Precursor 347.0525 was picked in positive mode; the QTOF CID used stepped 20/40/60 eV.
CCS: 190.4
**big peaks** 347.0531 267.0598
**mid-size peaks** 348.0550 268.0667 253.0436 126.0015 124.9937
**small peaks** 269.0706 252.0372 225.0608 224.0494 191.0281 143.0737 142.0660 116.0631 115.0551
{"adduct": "[M+H]+", "formula": "C16H14N2O3S2", "smiles": "CC(=Cc1ccc(S(C)(=O)=O)cc1)c1nc2sccc2c(=O)[nH]1"}
